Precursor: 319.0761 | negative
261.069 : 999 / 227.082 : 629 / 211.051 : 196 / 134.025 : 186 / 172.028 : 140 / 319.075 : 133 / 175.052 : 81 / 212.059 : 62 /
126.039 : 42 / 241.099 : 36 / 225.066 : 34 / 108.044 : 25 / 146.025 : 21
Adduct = [M-H]-
Neutral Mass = 320.0831
Candidate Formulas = C15H16N2O4S (+0.9 ppm), C17H18Cl2N2 (-4.1 ppm), C12H18Cl2N4O2 (+8.4 ppm); 79 CHNOPSFCl formulas within 10 ppm
Formula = C15H16N2O4S
Fragments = 261.069 C13H13N2O2S-; 134.025 C7H4NO2-; 126.039 C6H8NS-
Smiles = O=C(Nc1cccc(OCC(=O)O)c1)c1csc(C(C)C)n1
Instrument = Bruker timsTOF Pro 2
Collision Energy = stepped 20/40/60 eV
Ccs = 188.1
